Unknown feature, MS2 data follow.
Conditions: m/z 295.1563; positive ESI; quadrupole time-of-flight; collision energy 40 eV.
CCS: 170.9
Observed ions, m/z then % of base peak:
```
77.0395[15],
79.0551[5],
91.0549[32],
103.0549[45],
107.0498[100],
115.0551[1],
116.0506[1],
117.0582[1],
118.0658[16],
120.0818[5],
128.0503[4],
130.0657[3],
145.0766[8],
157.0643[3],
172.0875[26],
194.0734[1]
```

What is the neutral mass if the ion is [M+H]+? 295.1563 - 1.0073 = 294.1490 Da.
10 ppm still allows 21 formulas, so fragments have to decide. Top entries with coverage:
C14H19FN4O2 -0.6 ppm, 100%
C15H23N2O2P -2.3 ppm, 89%
C16H23ClN2O -2.9 ppm, 88%
C17H18N4O +3.3 ppm, 100%
C14H22N4OS -8.2 ppm, 100%
Coverage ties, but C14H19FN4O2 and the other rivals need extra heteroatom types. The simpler C17H18N4O is right (+3.3 ppm; RDBE 11).
Subformula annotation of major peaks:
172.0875 C10H10N3+, loss of C7H9NO
118.0658 C8H8N+, loss of C9H11N3O
107.0498 C7H7O+, loss of C10H12N4
103.0549 C8H7+, loss of C9H12N4O
91.0549 C7H7+, loss of C10H12N4O; benzyl/tropylium
79.0551 C6H7+, loss of C11H12N4O
77.0395 C6H5+, loss of C11H14N4O; phenyl
Likely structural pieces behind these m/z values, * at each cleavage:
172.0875 *C(Cn1cncn1)c1ccccc1
107.0498 *Cc1cccc(O)c1
103.0549 *CC(*)c1ccccc1
79.0551 *c1ccccc1
Result: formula C17H18N4O, SMILES Oc1cccc(CNC(Cn2cncn2)c2ccccc2)c1
